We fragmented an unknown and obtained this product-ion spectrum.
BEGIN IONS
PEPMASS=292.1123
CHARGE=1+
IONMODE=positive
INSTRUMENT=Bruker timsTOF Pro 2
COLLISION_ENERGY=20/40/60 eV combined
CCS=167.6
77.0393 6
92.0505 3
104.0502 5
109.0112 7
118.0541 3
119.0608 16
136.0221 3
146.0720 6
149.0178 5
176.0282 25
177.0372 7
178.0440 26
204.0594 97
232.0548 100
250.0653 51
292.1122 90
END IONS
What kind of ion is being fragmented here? [M+H]+
Monoisotopic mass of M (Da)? 291.1041
Assigned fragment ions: 250.0653 C11H12N3O2S+, 232.0548 C11H10N3OS+, 204.0594 C10H10N3S+, 178.0440 C8H8N3S+, 176.0282 C8H6N3S+
Which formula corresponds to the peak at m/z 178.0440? C8H8N3S+
Formula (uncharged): C14H17N3O2S
Top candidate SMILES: CCCOC(=O)C(C)Sc1ncn(-c2ccccc2)n1
